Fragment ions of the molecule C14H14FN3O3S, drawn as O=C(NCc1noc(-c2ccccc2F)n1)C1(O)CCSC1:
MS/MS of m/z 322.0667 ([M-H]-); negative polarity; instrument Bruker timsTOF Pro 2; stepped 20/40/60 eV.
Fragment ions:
│ Peak m/z │ Intensity │ annotation │
│ 163.031 │ 100 │ C8H4FN2O- │
│ 143.027 │ 4 │  │
│ 115.029 │ 7 │ C7H3N2- │
│ 95.030 │ 9 │ C6H4F- │
│ 75.024 │ 4 │ C6H3- │
CCS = 178.8
